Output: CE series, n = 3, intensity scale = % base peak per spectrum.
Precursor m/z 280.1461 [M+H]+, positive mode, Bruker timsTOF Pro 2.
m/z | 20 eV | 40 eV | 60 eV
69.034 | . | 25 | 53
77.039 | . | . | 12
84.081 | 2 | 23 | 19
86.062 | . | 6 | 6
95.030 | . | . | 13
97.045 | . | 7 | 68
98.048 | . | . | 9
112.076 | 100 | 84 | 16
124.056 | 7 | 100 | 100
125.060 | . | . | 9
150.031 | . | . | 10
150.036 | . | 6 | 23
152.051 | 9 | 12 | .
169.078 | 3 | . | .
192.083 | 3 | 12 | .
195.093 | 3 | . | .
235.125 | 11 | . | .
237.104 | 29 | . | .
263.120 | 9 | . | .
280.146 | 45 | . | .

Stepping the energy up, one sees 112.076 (C6H10NO+) lose its lead to 124.056 (C7H7FN+).
{"fragments": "237.104 C12H14FN2O2+, 235.125 C13H16FN2O+, 192.083 C11H11FNO+, 152.051 C8H7FNO+, 150.036 C8H5FNO+, 124.056 C7H7FN+, 112.076 C6H10NO+, 97.045 C6H6F+", "formula": "C14H18FN3O2", "smiles": "CC1NCCC1C(=O)NC(C(N)=O)c1ccc(F)cc1"}
